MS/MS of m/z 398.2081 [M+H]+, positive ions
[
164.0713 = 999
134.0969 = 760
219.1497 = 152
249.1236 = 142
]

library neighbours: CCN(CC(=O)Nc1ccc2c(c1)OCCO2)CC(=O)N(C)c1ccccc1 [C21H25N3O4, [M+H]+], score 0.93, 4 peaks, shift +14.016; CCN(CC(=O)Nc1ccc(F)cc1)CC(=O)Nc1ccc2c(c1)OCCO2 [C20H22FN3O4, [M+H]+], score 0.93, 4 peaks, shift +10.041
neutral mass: 397.2002
formula: C22H27N3O4
fragments: 219.1497 C13H19N2O+, 164.0713 C9H10NO2+, 134.0969 C9H12N+
smiles: CCc1ccc(NC(=O)CN(CC)CC(=O)Nc2ccc3c(c2)OCCO3)cc1
instrument: Bruker timsTOF Pro 2
collision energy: 40 eV
ccs: 205.6
